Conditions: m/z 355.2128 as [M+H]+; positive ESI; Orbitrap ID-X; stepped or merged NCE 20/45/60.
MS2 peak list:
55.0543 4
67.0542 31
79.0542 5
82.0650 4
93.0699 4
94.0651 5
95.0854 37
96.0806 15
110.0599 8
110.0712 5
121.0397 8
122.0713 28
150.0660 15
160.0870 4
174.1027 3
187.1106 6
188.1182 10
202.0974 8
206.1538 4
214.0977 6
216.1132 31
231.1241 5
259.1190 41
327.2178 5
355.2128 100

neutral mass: 354.2056
precursor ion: C20H27N4O2+
fragments: 259.1190 C13H15N4O2+; 216.1132 C12H14N3O+; 95.0854 C7H11+
formula: C20H26N4O2
rdbe: 10
groups: amide; pyrrolidine; pyrimidine
smiles: O=C(C1CCCC2CC21)N1CCC2(C1)CN(c1ncc3c(n1)COC3)C2
